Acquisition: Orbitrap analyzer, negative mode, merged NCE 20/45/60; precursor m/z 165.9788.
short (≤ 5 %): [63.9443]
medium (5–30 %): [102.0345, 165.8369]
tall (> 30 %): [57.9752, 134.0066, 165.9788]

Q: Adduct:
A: [M-H]-
Q: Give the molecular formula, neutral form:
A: C7H5NS2
Q: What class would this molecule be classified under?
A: Benzothiazoles
Q: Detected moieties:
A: thiol; benzene ring; thiazole
Q: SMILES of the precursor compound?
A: Sc1nc2ccccc2s1
Q: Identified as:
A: 2-mercaptobenzothiazole
